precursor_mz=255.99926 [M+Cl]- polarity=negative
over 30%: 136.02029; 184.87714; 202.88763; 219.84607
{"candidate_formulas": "C5H11Cl2F2N3 (+0.2 ppm), C8H6F3NO3 (-0.5 ppm), C6H11N3O2S2 (+2.7 ppm); 5 CHNOPSFCl formulas within 5 ppm", "formula": "C8H6F3NO3", "precursor_ion": "C8H6ClF3NO3-", "rdbe": "5", "groups": "carboxylic acid; pyridine; trifluoromethyl", "smiles": "O=C(O)c1cccn(CC(F)(F)F)c1=O", "instrument": "Orbitrap ID-X", "collision_energy": "NCE 60%"}
